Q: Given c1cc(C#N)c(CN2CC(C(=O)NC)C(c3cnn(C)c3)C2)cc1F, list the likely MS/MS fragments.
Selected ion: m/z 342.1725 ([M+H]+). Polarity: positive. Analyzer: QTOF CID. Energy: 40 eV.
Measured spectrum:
311.1314 8 C17H16FN4O+
283.1361 15 C16H16FN4+
257.1205 57 C14H14FN4+
201.0831 21 C12H10FN2+
180.1139 12 C9H14N3O+
163.0673 34 C9H8FN2+
149.0769 56
148.0878 15
136.0564 11 C8H7FN+
135.0926 40
134.0411 100 C8H5FN+
133.0767 19
123.0798 9
121.0771 27
95.0615 54
94.0663 13
